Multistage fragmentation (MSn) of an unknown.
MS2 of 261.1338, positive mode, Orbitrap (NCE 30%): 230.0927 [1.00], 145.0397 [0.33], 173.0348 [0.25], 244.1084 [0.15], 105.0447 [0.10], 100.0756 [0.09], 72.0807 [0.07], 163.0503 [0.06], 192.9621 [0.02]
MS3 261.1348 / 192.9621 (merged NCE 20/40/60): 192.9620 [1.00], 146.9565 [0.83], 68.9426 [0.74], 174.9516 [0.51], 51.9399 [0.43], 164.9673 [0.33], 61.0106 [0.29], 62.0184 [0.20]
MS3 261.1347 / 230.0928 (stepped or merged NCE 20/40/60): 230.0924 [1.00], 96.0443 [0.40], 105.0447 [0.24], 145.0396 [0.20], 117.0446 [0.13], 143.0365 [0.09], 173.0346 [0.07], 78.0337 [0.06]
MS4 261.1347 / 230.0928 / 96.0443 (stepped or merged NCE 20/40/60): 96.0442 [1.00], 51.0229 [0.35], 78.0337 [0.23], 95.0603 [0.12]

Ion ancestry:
C13H17N4O2+, minus CH5N gives C12H12N3O2+, minus C7H6N2O gives C5H6NO+
ADDUCT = [M+H]+
FORMULA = C13H16N4O2
SMILES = CNC(C)CNC(=O)c1cc(-c2ccccn2)no1
